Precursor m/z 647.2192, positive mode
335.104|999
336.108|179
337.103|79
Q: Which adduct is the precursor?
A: [2M+Na]+
Q: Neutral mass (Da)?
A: 312.1144
Q: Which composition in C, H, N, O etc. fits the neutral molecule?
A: C14H20N2O4S
Q: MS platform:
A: Bruker timsTOF Pro 2
Q: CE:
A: 20 eV
Q: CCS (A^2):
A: 236.8
